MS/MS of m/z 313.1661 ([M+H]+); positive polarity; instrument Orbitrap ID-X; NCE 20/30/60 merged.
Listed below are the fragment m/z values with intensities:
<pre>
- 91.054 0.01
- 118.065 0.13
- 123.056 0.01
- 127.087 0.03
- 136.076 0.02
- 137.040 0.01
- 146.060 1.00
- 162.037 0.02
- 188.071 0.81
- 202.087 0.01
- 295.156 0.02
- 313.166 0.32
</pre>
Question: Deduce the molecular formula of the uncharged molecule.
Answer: C17H20N4O2
Question: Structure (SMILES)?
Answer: c1(C)nn(C)c(NC(=O)c2ccc3c(c2)CCN3C(C)=O)c1C
